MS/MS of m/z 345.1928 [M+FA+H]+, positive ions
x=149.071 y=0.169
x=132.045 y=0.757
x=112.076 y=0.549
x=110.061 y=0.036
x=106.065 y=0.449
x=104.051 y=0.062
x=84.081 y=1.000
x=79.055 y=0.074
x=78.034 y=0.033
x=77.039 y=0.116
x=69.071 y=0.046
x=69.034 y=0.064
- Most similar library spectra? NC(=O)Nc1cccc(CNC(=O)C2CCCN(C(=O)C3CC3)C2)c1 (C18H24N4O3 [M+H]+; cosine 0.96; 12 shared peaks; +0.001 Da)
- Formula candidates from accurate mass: C17H22N4O (+2.3 ppm), C9H26N6O3S (+4.5 ppm), C10H19FN10 (+7.5 ppm), C13H28ClFN2O2 (-7.7 ppm); 17 CHNOPSFCl formulas within 10 ppm
- Identify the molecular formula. C17H22N4O
- Peak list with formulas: 132.045 C8H6NO+; 106.065 C7H8N+; 84.081 C5H10N+
- What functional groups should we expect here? methoxy, aniline nitrogen, benzene ring, piperidine, pyrimidine
- Compound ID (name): N-(3-methoxyphenyl)-1-(2-methylpyrimidin-4-yl)piperidin-4-amine
- Suggested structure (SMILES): COc1cccc(NC2CCN(c3ccnc(C)n3)CC2)c1
- Which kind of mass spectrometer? Bruker timsTOF Pro 2
- Energy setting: 60 eV
- Collision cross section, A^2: 176.1
